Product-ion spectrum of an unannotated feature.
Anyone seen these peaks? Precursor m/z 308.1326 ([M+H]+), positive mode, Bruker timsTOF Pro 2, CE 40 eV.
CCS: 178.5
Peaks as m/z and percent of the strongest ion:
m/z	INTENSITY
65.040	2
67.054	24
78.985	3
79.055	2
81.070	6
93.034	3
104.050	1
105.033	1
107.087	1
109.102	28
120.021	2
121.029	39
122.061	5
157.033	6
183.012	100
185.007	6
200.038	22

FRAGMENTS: 200.038 C8H10NO3S+; 183.012 C8H7O3S+; 157.033 C7H9O2S+; 122.061 C7H8NO+; 109.102 C8H13+; 81.070 C6H9+; 78.985 CH3O2S+; 67.054 C5H7+
FORMULA: C16H21NO3S
RDBE: 7
GROUPS: amide, benzene ring
NAME: N-[2-(cyclohex-1-en-1-yl)ethyl]-4-methanesulfonylbenzamide
SMILES: CS(=O)(=O)c1ccc(C(=O)NCCC2=CCCCC2)cc1
